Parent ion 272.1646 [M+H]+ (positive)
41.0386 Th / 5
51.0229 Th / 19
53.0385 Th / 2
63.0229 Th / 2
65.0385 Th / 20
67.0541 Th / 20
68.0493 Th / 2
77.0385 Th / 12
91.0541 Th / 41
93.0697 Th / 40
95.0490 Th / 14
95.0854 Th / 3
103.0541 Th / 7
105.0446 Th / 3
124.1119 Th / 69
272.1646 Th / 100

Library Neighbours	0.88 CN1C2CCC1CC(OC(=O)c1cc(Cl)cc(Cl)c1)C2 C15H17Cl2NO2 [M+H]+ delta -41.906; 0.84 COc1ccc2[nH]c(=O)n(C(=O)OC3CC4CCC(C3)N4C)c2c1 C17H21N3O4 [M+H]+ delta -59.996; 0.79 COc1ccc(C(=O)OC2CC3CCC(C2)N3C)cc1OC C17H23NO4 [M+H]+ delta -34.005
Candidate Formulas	C17H21NO2 (+0.3 ppm), C12H22ClN5 (+3.5 ppm), C14H22FNO3 (-3.9 ppm); 8 CHNOPSFCl formulas within 5 ppm
Formula	C17H21NO2
Diagnostic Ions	77.0385 = phenyl
Class	Alkaloids and derivatives > Tropane alkaloids
Np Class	Alkaloids > Ornithine alkaloids
Smiles	C=C(C(=O)OC1CC2CCC(C1)N2C)c1ccccc1
Name	Atropamine (Apoatropin)
Main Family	Solanaceae
Instrument	Orbitrap ID-X, MSn scans merged into one pseudo-MS2
Collision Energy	stepped or merged NCE 20/40/45/60
